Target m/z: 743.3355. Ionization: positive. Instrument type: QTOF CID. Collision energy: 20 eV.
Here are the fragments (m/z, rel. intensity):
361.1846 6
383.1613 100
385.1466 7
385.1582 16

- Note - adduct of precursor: [2M+Na]+
- Best-fit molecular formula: C19H25ClN4O
- Precursor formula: C38H50Cl2N8NaO2+
